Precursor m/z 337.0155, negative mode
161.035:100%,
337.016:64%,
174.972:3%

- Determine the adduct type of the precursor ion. [M-H]-
- Formulas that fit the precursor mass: C14H3F5N4O (+0.2 ppm), C15H12Cl2N2O3 (+0.8 ppm), C7H16Cl2N4O5S (+2.8 ppm), C16H6F4O4 (+7.6 ppm); 132 CHNOPSFCl formulas within 10 ppm
- Deduce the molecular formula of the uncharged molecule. C15H12Cl2N2O3
- Major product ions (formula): 174.972 C7H5Cl2O-, 161.035 C8H5N2O2-
- Annotated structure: COc1cc(Cl)c(Cl)cc1C(=O)Nc1cccc(C(N)=O)c1
- Instrument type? Bruker timsTOF Pro 2
- Energy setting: stepped 20/40 eV
- Collision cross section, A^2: 177.7
